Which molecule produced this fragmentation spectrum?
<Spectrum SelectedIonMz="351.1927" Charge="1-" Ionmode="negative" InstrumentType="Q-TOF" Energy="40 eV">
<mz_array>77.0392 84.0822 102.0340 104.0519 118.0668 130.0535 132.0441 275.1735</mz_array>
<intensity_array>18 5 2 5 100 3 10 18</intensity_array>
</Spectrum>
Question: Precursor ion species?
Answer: [M+HCOO]-
Question: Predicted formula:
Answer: C17H26N2O3
Question: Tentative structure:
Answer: CC1(C)CC(NC(=O)NC(CO)c2ccccc2)C(C)(C)O1
